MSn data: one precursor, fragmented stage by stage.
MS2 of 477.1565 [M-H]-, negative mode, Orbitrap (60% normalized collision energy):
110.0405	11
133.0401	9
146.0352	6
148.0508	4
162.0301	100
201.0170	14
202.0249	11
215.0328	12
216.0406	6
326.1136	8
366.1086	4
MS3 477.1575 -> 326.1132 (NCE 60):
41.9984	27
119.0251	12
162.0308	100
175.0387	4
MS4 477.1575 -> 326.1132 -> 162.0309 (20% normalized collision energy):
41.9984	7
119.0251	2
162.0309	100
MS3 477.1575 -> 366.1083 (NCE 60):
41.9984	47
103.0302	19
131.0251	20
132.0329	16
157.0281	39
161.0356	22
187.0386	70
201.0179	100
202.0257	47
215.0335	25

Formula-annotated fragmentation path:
C25H22FN4O5- -(C8H6FNO)-> C17H16N3O4- -(C10H12O2)-> C7H4N3O2-
C25H22FN4O5- -(C6H6FN)-> C19H16N3O5-
What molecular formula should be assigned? C25H23FN4O5
What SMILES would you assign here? COc1ccc(CCn2c(=O)c3ncccc3n(CC(=O)Nc3ccc(F)cc3)c2=O)cc1OC
